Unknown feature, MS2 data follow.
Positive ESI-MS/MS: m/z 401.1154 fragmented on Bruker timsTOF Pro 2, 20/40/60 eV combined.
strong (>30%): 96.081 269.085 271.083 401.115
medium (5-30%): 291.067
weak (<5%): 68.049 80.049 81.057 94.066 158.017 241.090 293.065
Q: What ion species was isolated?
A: [M+Na]+
Q: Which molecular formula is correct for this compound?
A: C18H20ClFN4O2
Q: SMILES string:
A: O=C(CN1CCCCC1c1noc(C2CC2)n1)Nc1cc(Cl)ccc1F
Q: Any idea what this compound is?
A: N-(5-chloro-2-fluorophenyl)-2-[2-(5-cyclopropyl-1,2,4-oxadiazol-3-yl)piperidin-1-yl]acetamide
